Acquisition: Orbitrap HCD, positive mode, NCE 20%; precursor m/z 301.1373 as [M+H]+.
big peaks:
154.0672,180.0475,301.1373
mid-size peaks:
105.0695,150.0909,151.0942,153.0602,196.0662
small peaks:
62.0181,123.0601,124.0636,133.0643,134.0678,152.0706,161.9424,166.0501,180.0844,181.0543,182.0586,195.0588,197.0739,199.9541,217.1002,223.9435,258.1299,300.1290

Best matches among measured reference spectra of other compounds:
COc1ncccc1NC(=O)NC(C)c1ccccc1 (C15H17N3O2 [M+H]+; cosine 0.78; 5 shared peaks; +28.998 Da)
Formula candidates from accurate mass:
C17H20N2OS (+1.3 ppm), C16H22ClFO2 (+2.6 ppm), C15H22FO3P (+3.2 ppm), C8H21ClN6O4 (-4.2 ppm), C7H21FN8S2 (-4.8 ppm); 19 CHNOPSFCl formulas within 5 ppm
Formula:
C17H20N2OS
Which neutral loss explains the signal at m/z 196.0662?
C8H9
What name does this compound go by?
7-METHYL-N-[(4-METHYLPHENYL)METHYL]-4H,5H,6H,7H-THIENO[2,3-B]PYRIDINE-2-CARBOXAMIDE
Proposed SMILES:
Cc1ccc(CNC(=O)c2cc3c(s2)N(C)CCC3)cc1
